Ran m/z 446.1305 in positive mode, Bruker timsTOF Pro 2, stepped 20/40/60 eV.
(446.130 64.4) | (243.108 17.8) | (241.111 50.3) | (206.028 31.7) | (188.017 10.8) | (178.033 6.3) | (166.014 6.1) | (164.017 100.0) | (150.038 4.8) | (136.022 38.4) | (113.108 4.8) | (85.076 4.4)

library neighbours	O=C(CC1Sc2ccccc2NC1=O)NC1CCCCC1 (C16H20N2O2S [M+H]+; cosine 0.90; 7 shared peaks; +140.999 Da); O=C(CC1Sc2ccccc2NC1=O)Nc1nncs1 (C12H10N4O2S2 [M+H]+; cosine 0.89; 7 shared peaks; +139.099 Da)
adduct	[M+H]+
neutral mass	445.1227
candidate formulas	C22H24ClN3O3S (+1.2 ppm), C12H24F5N5O3S2 (-1.9 ppm), C15H20F5N5O3S (+5.7 ppm), C19H28ClN3O3S2 (-6.4 ppm), C17H30Cl2FN3OS2 (+9.2 ppm); 256 CHNOPSFCl formulas within 10 ppm
formula	C22H24ClN3O3S
fragments	241.111 C12H18ClN2O+, 206.028 C10H8NO2S+, 188.017 C10H6NOS+, 164.017 C8H6NOS+, 136.022 C7H6NS+
rdbe	12
groups	amide; lactam; tertiary amine; thioether; benzene ring; piperazine; aryl chloride
smiles	C(C(=O)N1CCN(CCOc2ccccc2Cl)CC1)C1Sc2ccccc2NC1=O
